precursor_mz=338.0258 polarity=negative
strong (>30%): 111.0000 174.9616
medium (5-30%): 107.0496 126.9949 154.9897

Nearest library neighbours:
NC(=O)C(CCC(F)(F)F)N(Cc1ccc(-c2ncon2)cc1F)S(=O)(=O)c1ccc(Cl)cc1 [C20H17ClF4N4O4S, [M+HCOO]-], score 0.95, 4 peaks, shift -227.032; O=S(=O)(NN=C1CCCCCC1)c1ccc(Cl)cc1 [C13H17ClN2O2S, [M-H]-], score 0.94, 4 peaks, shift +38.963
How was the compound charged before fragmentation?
[M-H]-
Neutral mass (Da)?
339.0332
What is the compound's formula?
C15H14ClNO4S
Looking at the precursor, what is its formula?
C15H13ClNO4S-
Any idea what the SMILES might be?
O=C(CNS(=O)(=O)c1ccc(Cl)cc1)OCc1ccccc1
Instrument:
Orbitrap ID-X
Collision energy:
NCE 60%
